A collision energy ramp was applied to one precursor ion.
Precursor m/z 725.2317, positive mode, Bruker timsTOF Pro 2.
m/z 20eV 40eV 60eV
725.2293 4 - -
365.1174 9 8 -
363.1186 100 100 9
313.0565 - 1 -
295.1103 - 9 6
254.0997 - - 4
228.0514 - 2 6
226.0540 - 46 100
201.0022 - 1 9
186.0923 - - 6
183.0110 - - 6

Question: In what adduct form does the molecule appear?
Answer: [2M+H]+
Question: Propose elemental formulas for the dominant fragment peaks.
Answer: 363.1186 C15H21F2N2O4S+
Question: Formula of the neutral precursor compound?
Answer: C15H20F2N2O4S
Question: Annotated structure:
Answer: CCNS(=O)(=O)c1ccc(C)c(C(=O)N2CCC(OC(F)F)C2)c1
Question: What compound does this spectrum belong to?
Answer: 3-[(3S)-3-(difluoromethoxy)pyrrolidine-1-carbonyl]-N-ethyl-4-methylbenzene-1-sulfonamide
